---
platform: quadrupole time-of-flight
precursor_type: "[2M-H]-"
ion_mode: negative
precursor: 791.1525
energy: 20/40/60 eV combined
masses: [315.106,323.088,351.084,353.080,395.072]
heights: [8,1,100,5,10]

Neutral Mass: 396.0801
Formula: C17H15ClF2N4O3
Fragments: 315.106 C16H13F2N4O-
Smiles: O=C(NC(C(=O)O)c1cc(F)ccc1F)c1nc(N2CCCC2)ncc1Cl
Name: 2-{[5-chloro-2-(pyrrolidin-1-yl)pyrimidin-4-yl]formamido}-2-(2,5-difluorophenyl)acetic acid
